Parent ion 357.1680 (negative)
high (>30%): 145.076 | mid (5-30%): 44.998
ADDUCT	[M+HCOO]-
FORMULA	C16H20N6O
INSTRUMENT	Orbitrap ID-X
COLLISION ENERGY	NCE 60%
